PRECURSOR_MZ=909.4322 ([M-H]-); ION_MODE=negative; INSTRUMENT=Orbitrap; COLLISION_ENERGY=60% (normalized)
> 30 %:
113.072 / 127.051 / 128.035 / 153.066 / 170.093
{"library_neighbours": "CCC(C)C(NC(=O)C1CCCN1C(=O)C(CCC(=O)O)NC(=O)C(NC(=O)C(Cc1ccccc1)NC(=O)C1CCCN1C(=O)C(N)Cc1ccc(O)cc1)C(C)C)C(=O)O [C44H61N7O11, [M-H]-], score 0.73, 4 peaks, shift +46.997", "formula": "C39H62N10O15", "groups": "carboxylic acid; amide; alcohol; primary amine; pyrrolidine", "smiles": "C(CC(NC(=O)C(CCC(=O)O)NC(=O)C1CCCN1C(=O)C1CCCN1C(=O)C(CO)NC(=O)C(CO)NC(=O)C1CCCN1C(=O)C(CCCCN)NC(C)=O)C(=O)O)C(N)=O"}
